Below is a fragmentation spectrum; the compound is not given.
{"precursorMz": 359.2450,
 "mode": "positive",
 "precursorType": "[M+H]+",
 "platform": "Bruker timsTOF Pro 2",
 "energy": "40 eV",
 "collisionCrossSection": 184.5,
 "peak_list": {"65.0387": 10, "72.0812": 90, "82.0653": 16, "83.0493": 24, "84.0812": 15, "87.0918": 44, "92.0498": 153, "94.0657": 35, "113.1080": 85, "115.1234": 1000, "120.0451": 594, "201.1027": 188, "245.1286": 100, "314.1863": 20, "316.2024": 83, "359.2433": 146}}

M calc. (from [M+H]+): 359.2450 - 1.0073 = 358.2377 Da
Mass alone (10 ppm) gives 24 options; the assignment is C20H30N4O2, error +2.4 ppm, RDBE 8.
Taking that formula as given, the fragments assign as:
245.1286 C14H17N2O2+, loss of C6H14N2
201.1027 C12H13N2O+, loss of C8H18N2O
120.0451 C7H6NO+, loss of C13H25N3O
115.1234 C6H15N2+, loss of C14H16N2O2
92.0498 C6H6N+, loss of C14H25N3O2
Matched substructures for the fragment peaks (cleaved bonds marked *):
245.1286 *C(=O)CC1CCN(C(=O)c2ccnc(C)c2)CC1
201.1027 *C1CCN(C(=O)c2ccnc(C)c2)CC1
120.0451 *C(=O)c1ccnc(C)c1
115.1234 *N1CCN(CC)CC1
Solution: 1-(4-ethylpiperazin-1-yl)-2-[1-(2-methylpyridine-4-carbonyl)piperidin-4-yl]ethan-1-one (C20H30N4O2), SMILES CCN1CCN(C(=O)CC2CCN(C(=O)c3ccnc(C)c3)CC2)CC1.
